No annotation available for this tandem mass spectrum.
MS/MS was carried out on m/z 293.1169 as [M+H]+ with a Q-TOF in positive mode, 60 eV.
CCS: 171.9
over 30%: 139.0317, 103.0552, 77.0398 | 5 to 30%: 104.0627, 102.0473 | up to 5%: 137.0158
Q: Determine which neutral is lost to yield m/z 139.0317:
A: C6H10N4O
Q: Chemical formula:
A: C14H17ClN4O
Q: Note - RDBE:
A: 8
Q: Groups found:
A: amide, benzene ring, aryl chloride
Q: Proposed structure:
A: CC(=O)NCCc1cn(Cc2ccc(Cl)c(C)c2)nn1
